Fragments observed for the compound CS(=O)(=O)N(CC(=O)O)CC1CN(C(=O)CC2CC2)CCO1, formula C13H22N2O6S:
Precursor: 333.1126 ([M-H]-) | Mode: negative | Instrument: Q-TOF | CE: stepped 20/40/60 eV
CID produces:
[255.135,100%]
[333.112,82%]
[78.985,27%]
[173.093,18%]
[63.962,4%]
[142.088,4%]
[108.012,4%]
[193.065,2%]
[140.072,2%]
CCS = 173.2
